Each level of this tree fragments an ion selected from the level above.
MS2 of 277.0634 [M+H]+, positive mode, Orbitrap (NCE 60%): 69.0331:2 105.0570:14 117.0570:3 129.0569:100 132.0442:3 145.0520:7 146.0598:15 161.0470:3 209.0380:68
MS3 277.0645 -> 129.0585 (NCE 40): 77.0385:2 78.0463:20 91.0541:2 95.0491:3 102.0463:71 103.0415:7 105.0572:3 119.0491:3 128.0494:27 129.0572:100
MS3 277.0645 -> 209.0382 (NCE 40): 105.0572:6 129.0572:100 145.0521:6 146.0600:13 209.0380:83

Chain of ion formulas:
C13H13N2O3S+ -(C4H4O)-> C9H9N2O2S+
- Proposed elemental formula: C13H12N2O3S
- Write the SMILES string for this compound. O=C(NS(=O)(=O)c1cccc2ncccc12)C1CC1
